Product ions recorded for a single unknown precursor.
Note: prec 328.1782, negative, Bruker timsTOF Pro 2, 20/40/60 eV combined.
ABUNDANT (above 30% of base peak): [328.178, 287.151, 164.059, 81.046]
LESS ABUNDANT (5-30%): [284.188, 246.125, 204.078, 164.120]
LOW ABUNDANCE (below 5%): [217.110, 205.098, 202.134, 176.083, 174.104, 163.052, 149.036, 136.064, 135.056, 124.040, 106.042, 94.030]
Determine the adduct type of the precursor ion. [M-H]-. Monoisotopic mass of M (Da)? 329.1852. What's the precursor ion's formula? C17H22N5O2-. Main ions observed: 287.151 C15H19N4O2-; 284.188 C16H22N5-; 246.125 C13H16N3O2-; 204.078 C10H10N3O2-; 164.120 C9H14N3-; 135.056 C7H7N2O-; 94.030 C5H4NO-; 81.046 C4H5N2-. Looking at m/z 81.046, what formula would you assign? C4H5N2-. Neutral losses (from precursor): C2H3N (acetonitrile) to 287.151. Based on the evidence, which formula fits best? C17H23N5O2. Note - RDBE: 9. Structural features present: urea; piperidine; pyrazole. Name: N-(5-cyclopropyl-3-methyl-1,2-oxazol-4-yl)-3-(4-methyl-1H-pyrazol-1-yl)piperidine-1-carboxamide. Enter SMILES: N(C(=O)N1CCCC(n2cc(C)cn2)C1)c1c(C)noc1C1CC1.
